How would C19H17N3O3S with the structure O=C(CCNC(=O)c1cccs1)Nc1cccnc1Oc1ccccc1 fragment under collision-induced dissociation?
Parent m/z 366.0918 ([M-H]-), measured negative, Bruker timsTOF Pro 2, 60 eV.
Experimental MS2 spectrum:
185.0724:100 183.0558:6 158.0609:10 157.0774:20 130.0655:3 128.0493:2 109.0411:7 108.0334:49 93.0355:12
CCS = 184.9
